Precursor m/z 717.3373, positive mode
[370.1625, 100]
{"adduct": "[2M+Na]+", "formula": "C19H25NO5", "fragments": "370.1625 C19H25NNaO5+", "instrument": "Bruker timsTOF Pro 2", "collision_energy": "40 eV", "ccs": "262.2"}
